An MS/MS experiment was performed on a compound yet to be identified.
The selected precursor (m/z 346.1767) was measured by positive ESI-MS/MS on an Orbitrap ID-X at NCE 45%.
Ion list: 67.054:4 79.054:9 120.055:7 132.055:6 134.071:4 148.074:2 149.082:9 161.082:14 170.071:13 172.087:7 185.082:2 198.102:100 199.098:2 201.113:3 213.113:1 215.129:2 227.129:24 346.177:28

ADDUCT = [M+H]+
FORMULA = C19H19N7
GROUPS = aniline nitrogen, nitrile, pyridine, pyrrolidine, imidazole
SMILES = Cn1c(N2CCC3CN(c4ccc(C#N)cn4)CC32)nc2cccnc21
NAME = 6-(1-{3-methyl-3H-imidazo[4,5-b]pyridin-2-yl}-octahydropyrrolo[2,3-c]pyrrol-5-yl)pyridine-3-carbonitrile
